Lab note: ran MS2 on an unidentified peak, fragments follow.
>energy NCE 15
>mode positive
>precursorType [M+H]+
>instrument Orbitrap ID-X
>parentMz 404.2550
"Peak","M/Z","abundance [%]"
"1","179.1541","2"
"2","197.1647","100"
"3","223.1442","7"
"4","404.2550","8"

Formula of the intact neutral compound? C22H33N3O4
Name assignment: PROPAN-2-YL 2,4-DIMETHYL-5-{4-[2-OXO-2-(PYRROLIDIN-1-YL)ETHYL]PIPERIDINE-1-CARBONYL}-1H-PYRROLE-3-CARBOXYLATE
Deduced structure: Cc1[nH]c(C(=O)N2CCC(CC(=O)N3CCCC3)CC2)c(C)c1C(=O)OC(C)C
